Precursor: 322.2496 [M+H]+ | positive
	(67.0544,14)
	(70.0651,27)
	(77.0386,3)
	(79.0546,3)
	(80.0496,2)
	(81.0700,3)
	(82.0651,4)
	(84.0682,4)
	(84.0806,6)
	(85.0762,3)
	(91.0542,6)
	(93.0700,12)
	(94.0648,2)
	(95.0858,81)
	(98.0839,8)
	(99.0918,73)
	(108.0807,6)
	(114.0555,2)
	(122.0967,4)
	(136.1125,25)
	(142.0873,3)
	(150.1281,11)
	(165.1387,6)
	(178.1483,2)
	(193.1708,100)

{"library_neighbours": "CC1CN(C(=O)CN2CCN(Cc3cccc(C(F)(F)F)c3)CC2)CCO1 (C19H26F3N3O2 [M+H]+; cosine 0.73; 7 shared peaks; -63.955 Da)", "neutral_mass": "321.2416", "candidate_formulas": "C15H32FN3O3 (-1.4 ppm), C18H31N3O2 (+2.2 ppm), C17H36ClNO2 (-3.5 ppm), C16H30F3N3 (+9.8 ppm); 10 CHNOPSFCl formulas within 10 ppm", "formula": "C18H31N3O2", "fragments": "193.1708 C12H21N2+; 136.1125 C9H14N+; 99.0918 C5H11N2+; 95.0858 C7H11+; 70.0651 C4H8N+", "smiles": "O=C(CCN1CCN(C2CC3CCC2C3)CC1)N1CCOCC1", "name": "3-(4-{bicyclo[2.2.1]heptan-2-yl}piperazin-1-yl)-1-(morpholin-4-yl)propan-1-one", "instrument": "Bruker timsTOF Pro 2", "collision_energy": "60 eV", "ccs": "186.3"}
